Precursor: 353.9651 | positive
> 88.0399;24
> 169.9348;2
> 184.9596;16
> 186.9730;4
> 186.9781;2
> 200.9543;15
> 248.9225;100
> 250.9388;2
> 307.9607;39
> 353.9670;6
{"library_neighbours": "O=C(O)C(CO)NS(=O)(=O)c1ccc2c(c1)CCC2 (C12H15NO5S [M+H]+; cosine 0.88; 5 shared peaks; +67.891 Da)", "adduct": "[M+H]+", "formula": "C10H12BrNO6S", "precursor_ion": "C10H13BrNO6S+", "neutral_losses": "CH2O2 (formic acid (or H2O + CO)) to 307.9607", "smiles": "N(CC(O)C(=O)O)S(=O)(=O)c1ccc(OC)cc1Br", "name": "(2S)-3-(2-bromo-4-methoxybenzenesulfonamido)-2-hydroxypropanoic acid", "instrument": "Bruker timsTOF Pro 2", "collision_energy": "20 eV", "ccs": "162.9"}
